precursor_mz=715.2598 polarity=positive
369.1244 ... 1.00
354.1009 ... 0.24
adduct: [2M+Na]+
formula: C18H22N2O3S
fragments: 369.1244 C18H22N2NaO3S+
instrument: Bruker timsTOF Pro 2
collision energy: 20/40/60 eV combined
ccs: 268.4
